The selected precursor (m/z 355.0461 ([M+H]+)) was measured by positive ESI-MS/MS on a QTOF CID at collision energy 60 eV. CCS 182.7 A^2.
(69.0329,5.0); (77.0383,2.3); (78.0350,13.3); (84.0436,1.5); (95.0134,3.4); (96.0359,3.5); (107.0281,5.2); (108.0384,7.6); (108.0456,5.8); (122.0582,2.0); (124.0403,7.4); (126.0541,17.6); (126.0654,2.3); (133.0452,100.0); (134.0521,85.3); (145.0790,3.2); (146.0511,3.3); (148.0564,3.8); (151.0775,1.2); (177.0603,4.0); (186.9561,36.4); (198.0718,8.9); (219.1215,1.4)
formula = C15H16BrFN2O2
fragments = 186.9561 C7H5BrF+; 134.0521 C9H7F+; 133.0452 C9H6F+
smiles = CNC(=O)C1(C(=O)NC2CC2c2ccc(Br)c(F)c2)CC1
